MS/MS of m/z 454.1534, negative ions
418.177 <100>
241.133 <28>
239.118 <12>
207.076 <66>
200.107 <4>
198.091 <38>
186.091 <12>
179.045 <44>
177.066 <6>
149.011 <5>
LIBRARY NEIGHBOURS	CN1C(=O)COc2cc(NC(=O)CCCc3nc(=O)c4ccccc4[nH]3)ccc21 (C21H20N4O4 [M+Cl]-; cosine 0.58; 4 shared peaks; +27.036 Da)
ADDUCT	[M+Cl]-
CANDIDATE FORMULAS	C24H25N3O4 (-1.2 ppm), C15H24F3N9S (+3.0 ppm), C25H21N7 (-4.4 ppm), C20H32F2NO2PS (-4.6 ppm); 62 CHNOPSFCl formulas within 5 ppm
FORMULA	C24H25N3O4
GROUPS	amide, tertiary amine, benzene ring, pyridine
SMILES	Cc1cc(C)c2[nH]c3c(c(=O)c2c1)CN(CC(=O)Nc1ccc2c(c1)OCCO2)CC3
INSTRUMENT	Orbitrap ID-X
COLLISION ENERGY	stepped or merged NCE 15/20/60
